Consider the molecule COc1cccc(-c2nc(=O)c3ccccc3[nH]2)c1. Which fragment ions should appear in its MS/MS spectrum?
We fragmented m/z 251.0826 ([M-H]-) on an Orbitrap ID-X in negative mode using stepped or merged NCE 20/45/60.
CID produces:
abundant, >30% | 251.0826,236.0578,208.0630
less abundant, 5-30% | 207.0553,180.0683
